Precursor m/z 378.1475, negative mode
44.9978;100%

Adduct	[M+HCOO]-
Candidate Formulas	C17H20FN3O3 (+1.3 ppm), C13H19N9S (+2.7 ppm), C15H25FNO4P (-3.7 ppm), C12H21ClFN7O (+3.9 ppm); 23 CHNOPSFCl formulas within 5 ppm
Formula	C17H20FN3O3
Precursor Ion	C18H21FN3O5-
Class	Quinolines and derivatives / Quinoline carboxylic acids
Smiles	c1c(C(=O)O)c(=O)c2cc(F)c(N3CCN(C)CC3)cc2n1CC
Name	Pefloxacin
Instrument	Orbitrap ID-X
Collision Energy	stepped or merged NCE 15/20/60
